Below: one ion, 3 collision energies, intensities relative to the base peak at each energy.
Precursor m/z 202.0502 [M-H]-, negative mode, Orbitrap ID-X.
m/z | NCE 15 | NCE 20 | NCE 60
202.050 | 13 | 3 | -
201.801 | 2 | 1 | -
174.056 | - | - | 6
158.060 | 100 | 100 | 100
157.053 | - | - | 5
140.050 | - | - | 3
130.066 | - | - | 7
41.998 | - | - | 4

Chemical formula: C11H9NO3
Annotated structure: c12ccccc1c(C)c(C(=O)O)[nH]c2=O
